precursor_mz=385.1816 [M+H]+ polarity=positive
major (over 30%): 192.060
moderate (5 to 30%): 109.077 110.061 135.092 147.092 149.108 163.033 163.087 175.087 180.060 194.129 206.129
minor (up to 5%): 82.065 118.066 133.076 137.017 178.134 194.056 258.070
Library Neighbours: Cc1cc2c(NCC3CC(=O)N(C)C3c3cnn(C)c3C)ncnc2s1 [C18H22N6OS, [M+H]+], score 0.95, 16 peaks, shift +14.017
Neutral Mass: 384.1732
Formula: C19H24N6OS
Fragments: 206.129 C11H16N3O+, 194.129 C10H16N3O+, 192.060 C9H10N3S+, 135.092 C8H11N2+, 110.061 C6H8NO+
Smiles: c12nc(CC)nc(NCC3CC(=O)N(C)C3c3cnn(C)c3C)c1ccs2
Instrument: Bruker timsTOF Pro 2
Collision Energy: 40 eV
Ccs: 195.6
